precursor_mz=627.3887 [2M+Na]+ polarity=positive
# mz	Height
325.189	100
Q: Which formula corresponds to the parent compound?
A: C18H26N2O2
Q: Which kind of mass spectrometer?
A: Bruker timsTOF Pro 2
Q: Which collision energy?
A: 40 eV
Q: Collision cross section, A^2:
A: 242.3
